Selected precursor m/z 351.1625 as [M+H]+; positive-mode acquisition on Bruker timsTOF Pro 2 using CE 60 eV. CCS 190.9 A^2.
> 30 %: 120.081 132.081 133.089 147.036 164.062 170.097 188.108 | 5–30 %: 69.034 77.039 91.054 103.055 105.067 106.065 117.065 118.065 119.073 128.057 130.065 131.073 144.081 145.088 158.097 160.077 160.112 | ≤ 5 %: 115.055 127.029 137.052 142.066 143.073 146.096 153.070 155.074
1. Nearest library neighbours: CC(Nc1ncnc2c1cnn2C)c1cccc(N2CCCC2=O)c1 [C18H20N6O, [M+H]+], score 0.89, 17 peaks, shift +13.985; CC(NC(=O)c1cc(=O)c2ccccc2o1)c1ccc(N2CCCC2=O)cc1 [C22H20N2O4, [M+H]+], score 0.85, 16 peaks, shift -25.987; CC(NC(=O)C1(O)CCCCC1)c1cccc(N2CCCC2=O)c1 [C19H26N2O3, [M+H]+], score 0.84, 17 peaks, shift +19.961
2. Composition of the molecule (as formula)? C20H19FN4O
3. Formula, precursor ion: C20H20FN4O+
4. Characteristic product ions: 91.054 = benzyl/tropylium
5. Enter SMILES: CC(Nc1ncnc2c(F)cccc12)c1ccc(N2CCCC2=O)cc1
